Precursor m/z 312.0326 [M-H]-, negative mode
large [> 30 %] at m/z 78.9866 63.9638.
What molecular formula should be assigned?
C11H11F4NO3S
Best-matching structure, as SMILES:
CS(=O)(=O)Cc1ccc(NC(=O)CC(F)(F)F)cc1F
Which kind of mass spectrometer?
Bruker timsTOF Pro 2
CE:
60 eV
CCS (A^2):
163.1
